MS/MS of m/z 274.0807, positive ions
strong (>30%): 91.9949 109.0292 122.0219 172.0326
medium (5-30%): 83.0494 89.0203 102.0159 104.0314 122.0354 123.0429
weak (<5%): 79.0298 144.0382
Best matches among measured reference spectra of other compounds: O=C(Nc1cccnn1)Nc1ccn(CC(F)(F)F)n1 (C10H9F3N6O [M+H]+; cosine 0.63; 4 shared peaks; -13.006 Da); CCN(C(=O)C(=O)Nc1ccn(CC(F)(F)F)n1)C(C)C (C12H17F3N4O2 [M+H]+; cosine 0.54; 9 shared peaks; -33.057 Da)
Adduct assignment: [M+H]+
Possible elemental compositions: C12H14F2NO2P (+1.5 ppm), C11H10F3N3O2 (+3.3 ppm), C6H11ClF3N7 (+6.5 ppm); 30 CHNOPSFCl formulas within 10 ppm
What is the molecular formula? C11H10F3N3O2
Which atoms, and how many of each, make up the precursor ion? C11H11F3N3O2+
Best-matching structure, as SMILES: o1ccc(C(=O)Nc2cc(C(F)(F)F)n(C)n2)c1C
Instrument: Bruker timsTOF Pro 2
Collision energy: 60 eV
CCS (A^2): 153.6
